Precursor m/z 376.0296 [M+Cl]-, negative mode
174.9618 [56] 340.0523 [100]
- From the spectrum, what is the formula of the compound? C14H16ClN3O3S
- Which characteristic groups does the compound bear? sulfonamide; benzene ring; pyrazole; aryl chloride
- Deduced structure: O=S(=O)(Nc1cnn(C2CCOCC2)c1)c1cccc(Cl)c1
- MS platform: Orbitrap ID-X
- CE: stepped or merged NCE 15/20/60
